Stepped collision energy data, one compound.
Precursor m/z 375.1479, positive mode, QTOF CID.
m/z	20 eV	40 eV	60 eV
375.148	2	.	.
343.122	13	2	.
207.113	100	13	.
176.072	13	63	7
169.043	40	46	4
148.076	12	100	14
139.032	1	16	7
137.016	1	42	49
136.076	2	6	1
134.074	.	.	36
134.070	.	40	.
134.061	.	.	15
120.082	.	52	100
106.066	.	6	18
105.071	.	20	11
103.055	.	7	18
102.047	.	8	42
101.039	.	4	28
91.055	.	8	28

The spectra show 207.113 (C11H15N2O2+) as the strongest signal at low energy, with 120.082 (C8H10N+) taking its place at high energy.
ADDUCT: [M+H]+
FRAGMENTS: 343.122 C19H20ClN2O2+, 207.113 C11H15N2O2+, 176.072 C10H10NO2+, 169.043 C9H10ClO+, 148.076 C9H10NO+, 139.032 C8H8Cl+, 137.016 C8H6Cl+, 134.061 C8H8NO+
FORMULA: C20H23ClN2O3
SMILES: COCC(c1ccc(Cl)cc1)N(C)C(=O)c1ccc(CNC(C)=O)cc1
